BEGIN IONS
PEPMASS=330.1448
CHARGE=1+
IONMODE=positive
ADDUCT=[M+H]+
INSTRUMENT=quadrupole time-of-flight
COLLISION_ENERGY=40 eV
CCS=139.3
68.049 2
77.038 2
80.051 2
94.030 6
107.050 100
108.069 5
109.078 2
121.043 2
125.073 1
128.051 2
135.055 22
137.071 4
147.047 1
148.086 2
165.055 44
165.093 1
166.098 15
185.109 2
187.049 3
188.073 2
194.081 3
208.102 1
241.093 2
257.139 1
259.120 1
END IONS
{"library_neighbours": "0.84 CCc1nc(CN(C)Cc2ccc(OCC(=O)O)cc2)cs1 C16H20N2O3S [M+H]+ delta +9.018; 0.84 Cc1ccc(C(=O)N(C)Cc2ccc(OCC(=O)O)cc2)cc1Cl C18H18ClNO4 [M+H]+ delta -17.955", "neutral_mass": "329.1376", "formula": "C17H19N3O4", "precursor_ion": "C17H20N3O4+", "fragments": "166.098 C8H12N3O+; 165.055 C9H9O3+; 135.055 C7H7N2O+; 108.069 C6H8N2+; 107.050 C7H7O+", "diagnostic_ions": "107.050 = hydroxybenzyl; 77.038 = phenyl", "rdbe": "10", "smiles": "Cc1ncc(C(=O)N(C)Cc2ccc(OCC(=O)O)cc2)c(C)n1"}
